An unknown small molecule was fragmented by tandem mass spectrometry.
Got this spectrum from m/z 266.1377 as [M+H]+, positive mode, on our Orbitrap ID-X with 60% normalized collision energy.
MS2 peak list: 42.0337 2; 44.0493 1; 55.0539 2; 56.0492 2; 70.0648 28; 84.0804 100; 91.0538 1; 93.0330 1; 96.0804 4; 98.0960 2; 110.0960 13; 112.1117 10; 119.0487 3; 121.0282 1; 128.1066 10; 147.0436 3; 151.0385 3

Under [M+H]+, neutral M equals 266.1377 - 1.0073 = 265.1304 Da.
At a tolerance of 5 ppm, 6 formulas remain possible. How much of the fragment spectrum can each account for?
C8H20N5O3P +0.2 ppm, 95%
C9H20ClN5O2 -0.5 ppm, 94%
C7H16FN7O3 +2.1 ppm, 98%
C12H21F2NOS -2.9 ppm, 95%
C14H19NO4 -3.7 ppm, 100%
C14H19NO4 is favoured by the fragmentation data (-3.7 ppm; RDBE 6).
Identify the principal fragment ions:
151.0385 C8H7O3+, loss of C6H13NO
128.1066 C7H14NO+, loss of C7H6O3
112.1117 C7H14N+, loss of C7H6O4
110.0960 C7H12N+, loss of C7H8O4
96.0804 C6H10N+, loss of C8H10O4
84.0804 C5H10N+, loss of C9H10O4
70.0648 C4H8N+, loss of C10H12O4; pyrrolinium (proline/pyrrolidine immonium)
Identified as OC(COc1ccc2c(c1)OCO2)CN1CCCC1 (molecular formula C14H19NO4).
